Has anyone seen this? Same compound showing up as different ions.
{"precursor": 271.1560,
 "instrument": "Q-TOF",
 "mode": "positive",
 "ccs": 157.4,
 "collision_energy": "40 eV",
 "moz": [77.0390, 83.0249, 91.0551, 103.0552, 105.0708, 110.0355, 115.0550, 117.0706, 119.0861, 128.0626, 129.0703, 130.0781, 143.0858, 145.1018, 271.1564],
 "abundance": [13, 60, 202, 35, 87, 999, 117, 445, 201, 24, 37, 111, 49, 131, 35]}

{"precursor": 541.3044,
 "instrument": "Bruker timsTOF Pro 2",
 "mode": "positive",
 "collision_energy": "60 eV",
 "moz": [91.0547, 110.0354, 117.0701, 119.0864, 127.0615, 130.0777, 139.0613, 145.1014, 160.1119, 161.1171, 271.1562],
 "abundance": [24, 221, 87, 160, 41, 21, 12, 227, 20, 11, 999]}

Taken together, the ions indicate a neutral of 270.1487 from 271.1560 as [M+H]+, 270.1486 from 541.3044 as [2M+H]+.
1. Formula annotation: C15H18N4O
2. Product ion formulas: from the [M+H]+ precursor, 145.1018 C11H13+, 119.0861 C9H11+, 117.0706 C9H9+, 110.0355 C4H4N3O+, 91.0551 C7H7+
3. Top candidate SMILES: c1cccc2c1CCCN(C(=O)c1ncn(C)n1)CC2
